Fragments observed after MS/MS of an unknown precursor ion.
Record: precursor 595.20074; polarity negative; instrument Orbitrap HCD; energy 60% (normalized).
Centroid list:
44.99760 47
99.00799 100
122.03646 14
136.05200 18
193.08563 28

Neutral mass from [M+HCOO]-: 595.20074 - 44.9982 = 550.2025 Da.
How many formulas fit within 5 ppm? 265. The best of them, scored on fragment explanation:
C31H34O7S 0.0 ppm, 100%
C25H33F3O10 -0.1 ppm, 100%
C23H30N6O10 +0.4 ppm, 100%
C27H34O12 -4.5 ppm, 100%
Parsimony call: C27H34O12 (-4.5 ppm, RDBE 11) beats C31H34O7S, which covers the fragments equally but needs more heteroatom kinds.
Going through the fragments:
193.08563 C11H13O3-, loss of C17H22O11
136.05200 C8H8O2-, loss of C20H27O12
122.03646 C7H6O2-, loss of C21H29O12
99.00799 C4H3O3-, loss of C24H32O11
44.99760 CHO2-, loss of C27H34O12
Matched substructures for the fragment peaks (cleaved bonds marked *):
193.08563 *OCC(*)Cc1ccc(OC)c(OC)c1
136.05200 *c1ccc(OC)c(OC)c1
99.00799 *C1COC(=O)C1(*)O
Compound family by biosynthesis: Shikimates and Phenylpropanoids > Lignans
Family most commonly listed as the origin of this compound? Asteraceae
Identified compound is Tracheloside; C27H34O12; COc1ccc(CC2COC(=O)C2(O)Cc2ccc(OC3OC(CO)C(O)C(O)C3O)c(OC)c2)cc1OC
